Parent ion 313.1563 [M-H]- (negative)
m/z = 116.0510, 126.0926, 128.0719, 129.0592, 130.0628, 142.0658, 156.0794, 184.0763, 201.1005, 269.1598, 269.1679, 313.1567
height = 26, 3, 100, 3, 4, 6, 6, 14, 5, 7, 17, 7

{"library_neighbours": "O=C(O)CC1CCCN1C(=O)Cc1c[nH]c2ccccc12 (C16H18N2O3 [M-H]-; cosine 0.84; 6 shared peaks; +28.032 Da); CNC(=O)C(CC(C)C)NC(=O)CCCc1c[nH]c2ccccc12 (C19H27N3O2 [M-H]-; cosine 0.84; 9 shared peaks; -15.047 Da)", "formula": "C18H22N2O3", "rdbe": "9", "smiles": "O=C(O)C1CCN(C(=O)CCCc2c[nH]c3ccccc23)CC1", "instrument": "Bruker timsTOF Pro 2", "collision_energy": "40 eV", "ccs": "181.5"}
